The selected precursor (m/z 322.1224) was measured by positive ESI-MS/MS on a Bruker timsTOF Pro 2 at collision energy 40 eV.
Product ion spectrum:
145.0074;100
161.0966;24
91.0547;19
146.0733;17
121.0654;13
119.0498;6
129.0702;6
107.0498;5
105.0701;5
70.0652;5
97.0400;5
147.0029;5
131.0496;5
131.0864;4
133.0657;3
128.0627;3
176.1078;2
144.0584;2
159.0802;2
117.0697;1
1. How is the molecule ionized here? [M+H]+
2. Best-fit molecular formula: C15H19N3O3S
3. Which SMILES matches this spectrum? COc1ccccc1C1CCN(S(=O)(=O)c2cn[nH]c2C)C1
